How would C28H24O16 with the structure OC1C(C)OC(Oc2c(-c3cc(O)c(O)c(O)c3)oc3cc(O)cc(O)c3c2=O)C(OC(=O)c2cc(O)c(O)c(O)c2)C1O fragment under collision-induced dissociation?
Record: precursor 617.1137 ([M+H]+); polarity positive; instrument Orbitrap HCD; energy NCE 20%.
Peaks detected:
strong (>30%): 153.0186 [C7H5O4+] 281.0664 [C13H13O7+]
medium (5-30%): 207.0294 [C10H7O5+] 219.0659 [C12H11O4+] 263.0555 [C13H11O6+] 299.0770 [C13H15O8+]
weak (<5%): 111.0442 [C6H7O2+] 181.0135 [C8H5O5+] 221.0451 [C11H9O5+] 235.0610 [C12H11O5+] 237.0400 [C11H9O6+] 319.0451 [C15H11O8+]
